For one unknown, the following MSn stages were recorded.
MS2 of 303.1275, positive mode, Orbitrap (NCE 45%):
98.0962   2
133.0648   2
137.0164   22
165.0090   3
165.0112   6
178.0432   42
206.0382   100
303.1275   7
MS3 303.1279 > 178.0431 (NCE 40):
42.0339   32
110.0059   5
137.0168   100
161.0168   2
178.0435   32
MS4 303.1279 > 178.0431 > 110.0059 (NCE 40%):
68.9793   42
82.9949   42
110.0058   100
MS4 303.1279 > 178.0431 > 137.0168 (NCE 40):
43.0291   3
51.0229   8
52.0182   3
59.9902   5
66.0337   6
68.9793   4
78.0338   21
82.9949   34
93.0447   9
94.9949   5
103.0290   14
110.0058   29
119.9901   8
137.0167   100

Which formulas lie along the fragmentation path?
C15H19N4OS+ -(C7H11NO)-> C8H8N3S+ -(C2H3N)-> C6H5N2S+
ADDUCT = [M+H]+
FORMULA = C15H18N4OS
SMILES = Cc1nc(N)c2c(C)c(C(=O)N3CCCC4CC43)sc2n1
